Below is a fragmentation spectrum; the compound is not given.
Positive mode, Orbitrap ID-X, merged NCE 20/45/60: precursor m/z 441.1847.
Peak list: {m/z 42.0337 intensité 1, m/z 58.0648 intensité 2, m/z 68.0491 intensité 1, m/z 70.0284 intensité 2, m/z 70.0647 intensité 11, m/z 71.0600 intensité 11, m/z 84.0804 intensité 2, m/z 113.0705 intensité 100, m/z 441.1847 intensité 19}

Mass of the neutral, [M+H]+ basis: 441.1847 - 1.0073 = 440.1774 Da
Of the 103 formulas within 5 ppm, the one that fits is C24H26ClFN4O (-1.1 ppm, RDBE 13).
Taking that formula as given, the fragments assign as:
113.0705 C5H9N2O+, loss of C19H18ClFN2
71.0600 C3H7N2+, loss of C21H20ClFN2O
70.0647 C4H8N+, loss of C20H19ClFN3O
Chemotaxonomic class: Substituted pyrroles
Verdict: Sertindole, formula C24H26ClFN4O, SMILES O=C1NCCN1CCN1CCC(c2cn(-c3ccc(F)cc3)c3ccc(Cl)cc23)CC1.
